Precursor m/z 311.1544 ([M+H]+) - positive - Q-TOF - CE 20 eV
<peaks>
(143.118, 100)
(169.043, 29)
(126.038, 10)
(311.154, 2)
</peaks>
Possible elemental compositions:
C14H22N4O2S (+2.5 ppm), C19H19FN2O (-3.3 ppm), C12H24FN2O4P (+4.4 ppm), C13H26O6S (+6.8 ppm); 29 CHNOPSFCl formulas within 10 ppm
Which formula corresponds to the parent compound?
C14H22N4O2S
The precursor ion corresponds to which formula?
C14H23N4O2S+
Annotation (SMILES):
CCc1cnc(CNC(=O)N2CC3OCCN(C)C3C2)s1
